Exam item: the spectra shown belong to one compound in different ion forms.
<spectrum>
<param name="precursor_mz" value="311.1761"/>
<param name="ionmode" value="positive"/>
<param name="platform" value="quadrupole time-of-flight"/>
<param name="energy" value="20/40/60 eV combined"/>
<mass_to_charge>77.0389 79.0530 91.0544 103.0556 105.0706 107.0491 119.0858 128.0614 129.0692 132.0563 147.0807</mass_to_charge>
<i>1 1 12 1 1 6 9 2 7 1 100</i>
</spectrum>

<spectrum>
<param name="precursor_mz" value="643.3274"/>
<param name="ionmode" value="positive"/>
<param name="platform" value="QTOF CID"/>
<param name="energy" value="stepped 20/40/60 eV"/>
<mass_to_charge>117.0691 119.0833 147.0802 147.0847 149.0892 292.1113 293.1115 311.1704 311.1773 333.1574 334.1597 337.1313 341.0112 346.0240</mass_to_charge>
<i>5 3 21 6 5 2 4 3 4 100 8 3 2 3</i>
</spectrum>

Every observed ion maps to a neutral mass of 310.1688 from 311.1761 as [M+H]+; 310.1691 from 643.3274 as [2M+Na]+.
{"formula": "C19H22N2O2", "fragments": "from the [M+H]+ precursor, 147.0807 C10H11O+; 129.0692 C10H9+; 119.0858 C9H11+; 107.0491 C7H7O+; 91.0544 C7H7+", "smiles": "C=CCOc1ccc(CN(C)C(C(N)=O)c2ccccc2)cc1"}
